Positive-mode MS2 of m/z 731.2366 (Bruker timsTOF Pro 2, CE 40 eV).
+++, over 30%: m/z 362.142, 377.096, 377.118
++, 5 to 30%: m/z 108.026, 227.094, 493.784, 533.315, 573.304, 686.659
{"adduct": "[2M+Na]+", "neutral_mass": "354.1241", "precursor_ion": "C34H30F2N12NaO4+", "formula": "C17H15FN6O2", "smiles": "Cn1c(=O)c2c(ncn2Cc2ccn(-c3cccc(F)c3)n2)n(C)c1=O"}
